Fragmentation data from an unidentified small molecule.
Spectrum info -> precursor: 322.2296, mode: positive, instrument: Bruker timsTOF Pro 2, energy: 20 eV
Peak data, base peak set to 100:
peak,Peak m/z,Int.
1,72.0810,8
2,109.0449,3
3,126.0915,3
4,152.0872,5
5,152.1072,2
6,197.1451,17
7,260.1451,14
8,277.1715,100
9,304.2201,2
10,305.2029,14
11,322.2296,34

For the [M+H]+ case the neutral comes to 322.2296 - 1.0073 = 321.2223 Da.
There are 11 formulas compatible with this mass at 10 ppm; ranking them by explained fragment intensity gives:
C18H28FN3O +2.1 ppm, 91%
C11H25F2N9 +6.9 ppm, 15%
C20H32ClN 0.0 ppm, 14%
Fragments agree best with C18H28FN3O, which has 6 rings plus double bonds and a +2.1 ppm error.
Diagnostic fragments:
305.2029 C18H26FN2O+, loss of ammonia (H3N)
277.1715 C16H22FN2O+, loss of dimethylamine or ethylamine (C2H7N)
260.1451 C16H19FNO+, loss of C2H10N2
197.1451 C11H18FN2+, loss of C7H11NO
72.0810 C4H10N+, loss of C14H19FN2O
What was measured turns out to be CN(C)CCN(Cc1ccc(F)cc1)C(=O)C1CCCC(N)C1, i.e. C18H28FN3O.
